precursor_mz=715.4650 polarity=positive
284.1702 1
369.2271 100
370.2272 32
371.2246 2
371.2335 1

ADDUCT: [2M+Na]+
FORMULA: C19H30N4O2
PRECURSOR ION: C38H60N8NaO4+
FRAGMENTS: 369.2271 C19H30N4NaO2+
INSTRUMENT: Bruker timsTOF Pro 2
COLLISION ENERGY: 40 eV
CCS: 260.6
